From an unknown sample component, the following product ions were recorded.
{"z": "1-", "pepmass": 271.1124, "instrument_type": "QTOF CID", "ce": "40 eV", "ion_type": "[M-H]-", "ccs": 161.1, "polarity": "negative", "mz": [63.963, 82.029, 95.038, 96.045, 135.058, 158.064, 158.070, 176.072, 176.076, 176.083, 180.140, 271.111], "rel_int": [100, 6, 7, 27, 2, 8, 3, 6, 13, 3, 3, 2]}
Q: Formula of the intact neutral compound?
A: C12H20N2O3S
Q: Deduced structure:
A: Cc1noc(C)c1S(=O)(=O)NC1CCC(C)CC1
